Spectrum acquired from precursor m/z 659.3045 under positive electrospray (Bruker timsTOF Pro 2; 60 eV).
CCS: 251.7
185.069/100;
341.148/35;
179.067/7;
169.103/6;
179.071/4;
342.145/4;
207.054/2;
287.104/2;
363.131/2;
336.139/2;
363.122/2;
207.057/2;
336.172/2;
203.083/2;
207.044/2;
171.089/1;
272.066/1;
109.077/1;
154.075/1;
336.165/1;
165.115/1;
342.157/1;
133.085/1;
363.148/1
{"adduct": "[2M+Na]+", "formula": "C17H22N2O4", "fragments": "185.069 C9H10N2NaO+", "groups": "carboxylic acid; amide; nitrile; benzene ring", "smiles": "CCOc1ccc(C#N)cc1NC(=O)CC(CC)(CC)C(=O)O", "name": "3-[(5-cyano-2-ethoxyphenyl)carbamoyl]-2,2-diethylpropanoic acid"}
